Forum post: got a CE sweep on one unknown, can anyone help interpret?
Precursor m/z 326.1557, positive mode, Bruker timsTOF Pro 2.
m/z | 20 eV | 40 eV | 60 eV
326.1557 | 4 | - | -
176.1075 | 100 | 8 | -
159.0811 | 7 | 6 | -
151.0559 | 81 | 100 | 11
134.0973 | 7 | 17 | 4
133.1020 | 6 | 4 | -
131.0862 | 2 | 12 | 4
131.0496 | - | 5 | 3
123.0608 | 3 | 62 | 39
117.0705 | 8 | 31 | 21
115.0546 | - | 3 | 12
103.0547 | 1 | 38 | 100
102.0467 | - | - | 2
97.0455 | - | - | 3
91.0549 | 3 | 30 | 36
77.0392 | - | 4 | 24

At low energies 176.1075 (C11H14NO+) dominates the spectrum; 103.0547 (C8H7+) does so at high energies.
1. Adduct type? [M+H]+
2. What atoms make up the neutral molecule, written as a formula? C20H20FNO2
3. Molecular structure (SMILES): O=C(CC1CC1c1ccccc1)NC1CCOc2c(F)cccc21
